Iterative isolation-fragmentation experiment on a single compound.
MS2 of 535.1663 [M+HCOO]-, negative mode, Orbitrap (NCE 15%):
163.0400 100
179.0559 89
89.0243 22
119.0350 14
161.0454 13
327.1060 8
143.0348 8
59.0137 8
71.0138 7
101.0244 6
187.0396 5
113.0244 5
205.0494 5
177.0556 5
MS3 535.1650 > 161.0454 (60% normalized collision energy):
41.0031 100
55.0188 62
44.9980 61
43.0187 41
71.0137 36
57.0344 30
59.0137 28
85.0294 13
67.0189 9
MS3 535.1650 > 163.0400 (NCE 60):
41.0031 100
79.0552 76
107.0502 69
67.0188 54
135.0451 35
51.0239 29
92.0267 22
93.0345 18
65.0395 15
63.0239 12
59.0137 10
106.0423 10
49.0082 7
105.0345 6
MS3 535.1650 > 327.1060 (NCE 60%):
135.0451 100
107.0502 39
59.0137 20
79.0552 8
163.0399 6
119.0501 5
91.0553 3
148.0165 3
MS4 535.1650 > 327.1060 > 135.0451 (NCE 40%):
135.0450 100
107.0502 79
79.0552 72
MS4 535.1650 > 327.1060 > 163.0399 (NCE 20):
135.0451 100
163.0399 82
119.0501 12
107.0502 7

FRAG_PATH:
C22H31O15- -(C16H22O10)-> C6H9O5-
C22H31O15- -(C13H24O12)-> C9H7O3-
C22H31O15- -(C7H12O7)-> C15H19O8- -(C7H12O6)-> C8H7O2-
C22H31O15- -(C7H12O7)-> C15H19O8- -(C6H12O5)-> C9H7O3-
formula: C21H30O13
np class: Terpenoids / Monoterpenoids / Iridoids monoterpenoids
smiles: CC1=CC(=O)C2(OC3OC(C)C(O)C(O)C3O)C=COC(OC3OC(CO)C(O)C(O)C3O)C12
name: Teucardoside
main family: Lamiaceae
